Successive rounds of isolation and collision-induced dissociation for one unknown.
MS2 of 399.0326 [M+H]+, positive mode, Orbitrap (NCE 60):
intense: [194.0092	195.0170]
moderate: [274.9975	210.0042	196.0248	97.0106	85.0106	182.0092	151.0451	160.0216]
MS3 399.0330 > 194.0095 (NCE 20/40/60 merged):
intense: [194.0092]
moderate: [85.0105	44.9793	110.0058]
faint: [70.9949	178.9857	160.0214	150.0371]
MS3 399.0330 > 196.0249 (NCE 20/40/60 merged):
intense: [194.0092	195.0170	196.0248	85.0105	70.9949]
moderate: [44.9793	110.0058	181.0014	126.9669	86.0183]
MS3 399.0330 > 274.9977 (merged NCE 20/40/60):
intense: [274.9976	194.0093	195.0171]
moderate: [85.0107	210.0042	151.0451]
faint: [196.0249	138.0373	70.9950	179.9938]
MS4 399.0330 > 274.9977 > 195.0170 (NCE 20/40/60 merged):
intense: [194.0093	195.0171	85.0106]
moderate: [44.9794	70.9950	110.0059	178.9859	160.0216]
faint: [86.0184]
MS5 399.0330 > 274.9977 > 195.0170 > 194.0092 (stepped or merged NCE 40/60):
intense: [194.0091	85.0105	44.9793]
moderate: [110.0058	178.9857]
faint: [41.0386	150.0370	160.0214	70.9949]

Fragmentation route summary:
C16H19N2O2S4+ -(C7H11NO2S2)-> C9H8NS2+
C16H19N2O2S4+ -(C7H9NO2S2)-> C9H10NS2+
C16H19N2O2S4+ -(C7H8S)-> C9H11N2O2S3+ -(H2NO2S)-> C9H9NS2+ -(H)-> C9H8NS2+
- Candidate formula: C16H18N2O2S4
- 2D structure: C(C)C(NS(=O)(=O)c1ccc(-c2nc(CC)cs2)s1)c1cccs1
- Name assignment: 5-(4-ETHYL-1,3-THIAZOL-2-YL)-N-[1-(THIOPHEN-2-YL)PROPYL]THIOPHENE-2-SULFONAMIDE
